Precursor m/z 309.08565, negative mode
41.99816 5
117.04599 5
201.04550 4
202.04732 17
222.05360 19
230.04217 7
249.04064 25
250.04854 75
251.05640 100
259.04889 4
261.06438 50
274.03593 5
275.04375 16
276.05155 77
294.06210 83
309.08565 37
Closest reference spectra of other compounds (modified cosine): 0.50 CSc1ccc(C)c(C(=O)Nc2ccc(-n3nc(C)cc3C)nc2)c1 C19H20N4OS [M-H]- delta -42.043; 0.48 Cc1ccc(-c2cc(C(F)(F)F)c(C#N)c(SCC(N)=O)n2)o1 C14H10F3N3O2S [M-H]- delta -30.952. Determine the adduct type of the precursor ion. [M-H]-. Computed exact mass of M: 310.0929. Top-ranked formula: C15H13F3N2O2. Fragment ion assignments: 294.06210 C14H9F3N2O2-, 276.05155 C14H7F3N2O-, 261.06438 C14H8F3N2-, 251.05640 C13H8F3NO-, 250.04854 C13H7F3NO-. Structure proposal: c1cc(Nc2ccc(OC)cc2C(N)=O)cc(C(F)(F)F)c1. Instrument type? Orbitrap ID-X, MSn scans merged into one pseudo-MS2. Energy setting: merged NCE 20/30/40/45/60.
